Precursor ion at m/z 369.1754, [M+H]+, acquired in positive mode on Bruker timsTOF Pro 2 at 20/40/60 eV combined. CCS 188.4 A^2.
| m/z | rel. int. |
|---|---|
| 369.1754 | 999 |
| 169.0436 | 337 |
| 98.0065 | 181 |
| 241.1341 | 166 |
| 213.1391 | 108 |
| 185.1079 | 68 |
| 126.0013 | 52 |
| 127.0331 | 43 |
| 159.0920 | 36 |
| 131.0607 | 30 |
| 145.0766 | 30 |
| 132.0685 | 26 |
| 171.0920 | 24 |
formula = C20H24N4OS
fragments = 241.1341 C15H17N2O+; 169.0436 C7H9N2OS+; 98.0065 C4H4NS+
smiles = CN(Cc1cscn1)C(=O)Cn1c(C2CCCCC2)nc2ccccc21
